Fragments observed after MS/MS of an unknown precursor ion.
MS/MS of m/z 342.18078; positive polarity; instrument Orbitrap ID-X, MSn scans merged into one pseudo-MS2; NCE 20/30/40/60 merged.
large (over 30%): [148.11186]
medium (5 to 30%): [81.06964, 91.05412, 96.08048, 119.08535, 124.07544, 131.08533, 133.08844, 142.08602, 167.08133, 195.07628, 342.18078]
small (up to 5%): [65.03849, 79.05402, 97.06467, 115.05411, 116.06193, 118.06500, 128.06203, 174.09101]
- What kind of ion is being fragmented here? [M+H]+
- Write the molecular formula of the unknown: C19H23N3O3
- Structural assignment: Cc1cccc2c1CCN(C(=O)C1CCC3(CC1)NC(=O)NC3=O)C2
